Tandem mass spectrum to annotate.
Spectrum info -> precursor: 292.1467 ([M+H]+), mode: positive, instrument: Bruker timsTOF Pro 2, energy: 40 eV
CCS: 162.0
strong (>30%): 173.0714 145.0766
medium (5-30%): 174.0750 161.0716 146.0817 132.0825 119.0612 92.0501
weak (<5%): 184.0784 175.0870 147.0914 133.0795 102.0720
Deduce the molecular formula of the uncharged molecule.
C15H18FN3O2
Functional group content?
alcohol; tertiary amine; pyridine; pyrrolidine; pyrimidine
In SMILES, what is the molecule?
c1(=O)cc(CN2CC(F)CC2CO)nc2c(C)cccn12
